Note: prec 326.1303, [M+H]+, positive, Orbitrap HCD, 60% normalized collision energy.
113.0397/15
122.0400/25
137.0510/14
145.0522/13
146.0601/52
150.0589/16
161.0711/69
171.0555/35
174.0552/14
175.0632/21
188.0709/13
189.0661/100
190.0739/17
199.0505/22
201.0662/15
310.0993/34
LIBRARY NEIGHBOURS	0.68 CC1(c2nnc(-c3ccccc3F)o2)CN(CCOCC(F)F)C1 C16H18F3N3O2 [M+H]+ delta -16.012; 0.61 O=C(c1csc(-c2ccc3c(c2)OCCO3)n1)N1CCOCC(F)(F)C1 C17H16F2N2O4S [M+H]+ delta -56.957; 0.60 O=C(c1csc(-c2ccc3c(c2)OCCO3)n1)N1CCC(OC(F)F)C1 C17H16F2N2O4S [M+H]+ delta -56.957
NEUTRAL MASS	325.1227
CANDIDATE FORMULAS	C20H20ClNO (-1.0 ppm), C18H16FN3O2 (+1.1 ppm), C10H17F6N3O2 (+1.6 ppm), C17H21ClFNO2 (-4.5 ppm); 24 CHNOPSFCl formulas within 5 ppm
FORMULA	C18H16FN3O2
FRAGMENTS	310.0993 C17H13FN3O2+, 201.0662 C11H9N2O2+, 199.0505 C11H7N2O2+, 171.0555 C10H7N2O+
SMILES	COc1cc2c(cc1OC)-c1[nH]nc(Nc3cccc(F)c3)c1C2
